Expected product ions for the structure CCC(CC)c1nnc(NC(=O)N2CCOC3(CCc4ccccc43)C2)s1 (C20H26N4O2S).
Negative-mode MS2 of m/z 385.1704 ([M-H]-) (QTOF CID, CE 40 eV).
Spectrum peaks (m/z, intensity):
LOW ABUNDANCE at m/z 124.0510.
LESS ABUNDANT at m/z 131.0499	158.0974	170.0764	188.1088	385.1722.
ABUNDANT at m/z 256.1096.
